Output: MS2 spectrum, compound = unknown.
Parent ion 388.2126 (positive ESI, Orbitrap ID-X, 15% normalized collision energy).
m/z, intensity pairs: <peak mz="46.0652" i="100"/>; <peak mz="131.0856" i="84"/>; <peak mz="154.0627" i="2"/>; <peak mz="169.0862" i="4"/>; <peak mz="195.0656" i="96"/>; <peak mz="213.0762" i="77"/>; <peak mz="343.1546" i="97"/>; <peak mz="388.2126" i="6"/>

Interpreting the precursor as [M+H]+ gives M = 388.2126 - 1.0073, i.e. 387.2053 Da.
Candidates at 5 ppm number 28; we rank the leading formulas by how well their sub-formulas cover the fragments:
C22H29NO5 +1.9 ppm, 100%
C20H31F2NO2S +2.5 ppm, 100%
C17H30ClN5O3 +4.1 ppm, 83%
Tied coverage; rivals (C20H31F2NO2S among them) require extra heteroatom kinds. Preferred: C22H29NO5, +1.9 ppm, RDBE 9.
Product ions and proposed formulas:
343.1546 C20H23O5+, loss of dimethylamine or ethylamine (C2H7N)
213.0762 C10H13O5+, loss of C12H17N
195.0656 C10H11O4+, loss of C12H19NO
169.0862 C9H13O3+, loss of C13H17NO2
131.0856 C10H11+, loss of C12H19NO5
46.0652 C2H8N+, loss of C20H22O5
Compound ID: 2-(dimethylamino)-2-phenylbutyl 3,4,5-trimethoxybenzoate; molecular formula C22H29NO5; SMILES CN(C)C(CC)(COC(=O)c1cc(OC)c(OC)c(OC)c1)c1ccccc1
Class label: Benzene and substituted derivatives / Benzoic acids and derivatives
